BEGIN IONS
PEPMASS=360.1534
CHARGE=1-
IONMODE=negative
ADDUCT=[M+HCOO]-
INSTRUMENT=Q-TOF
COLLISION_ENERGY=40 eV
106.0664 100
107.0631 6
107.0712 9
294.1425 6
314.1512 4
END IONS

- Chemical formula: C15H20F3N3O
- Major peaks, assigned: 314.1512 C15H19F3N3O-; 294.1425 C15H18F2N3O-; 106.0664 C7H8N-
- In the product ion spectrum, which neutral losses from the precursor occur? CH2O2 (formic acid from the adduct) to 314.1512
- What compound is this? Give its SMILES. CC(C(=O)NC1CCN(CC(F)(F)F)CC1)c1cccnc1
